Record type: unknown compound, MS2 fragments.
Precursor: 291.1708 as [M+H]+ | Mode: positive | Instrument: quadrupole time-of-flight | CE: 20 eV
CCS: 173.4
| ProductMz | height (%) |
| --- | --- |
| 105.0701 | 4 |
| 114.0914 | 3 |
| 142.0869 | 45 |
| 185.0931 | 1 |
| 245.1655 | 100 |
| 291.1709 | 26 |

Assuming [M+H]+, subtracting the adduct gives 291.1708 - 1.0073 = 290.1635 Da for the neutral.
Entry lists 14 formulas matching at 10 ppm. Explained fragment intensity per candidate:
C9H22N8OS -0.7 ppm, 35%
C16H22N2O3 +1.7 ppm, 99%
C10H23N6O2P +5.2 ppm, 34%
C9H19FN8O2 +7.0 ppm, 34%
The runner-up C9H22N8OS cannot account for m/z 245.1655, which C16H22N2O3 explains as C15H21N2O+.
The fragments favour C16H22N2O3 (+1.7 ppm; RDBE 7).
Given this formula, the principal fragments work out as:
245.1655 C15H21N2O+, loss of formic acid (or H2O + CO) (CH2O2)
142.0869 C7H12NO2+, loss of C9H11NO
114.0914 C6H12NO+, loss of C10H11NO2
105.0701 C8H9+, loss of C8H14N2O3
Pretty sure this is 2-methyl-1-({[(2-methylphenyl)methyl]carbamoyl}methyl)pyrrolidine-2-carboxylic acid, C16H22N2O3, SMILES Cc1ccccc1CNC(=O)CN1CCCC1(C)C(=O)O.
